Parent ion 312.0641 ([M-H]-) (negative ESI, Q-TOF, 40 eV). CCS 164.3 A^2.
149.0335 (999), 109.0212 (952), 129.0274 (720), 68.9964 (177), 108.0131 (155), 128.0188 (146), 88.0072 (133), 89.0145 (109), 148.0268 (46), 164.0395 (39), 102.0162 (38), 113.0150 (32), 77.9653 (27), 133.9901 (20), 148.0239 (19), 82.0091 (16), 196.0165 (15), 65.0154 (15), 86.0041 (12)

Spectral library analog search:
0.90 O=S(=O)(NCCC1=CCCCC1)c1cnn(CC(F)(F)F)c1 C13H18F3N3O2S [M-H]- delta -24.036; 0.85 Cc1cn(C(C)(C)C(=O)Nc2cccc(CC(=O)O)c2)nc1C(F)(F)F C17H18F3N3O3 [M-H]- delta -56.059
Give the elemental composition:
C10H14F3N3O3S
Structure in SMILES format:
CC1(NS(=O)(=O)c2cnn(CC(F)(F)F)c2)CCOC1
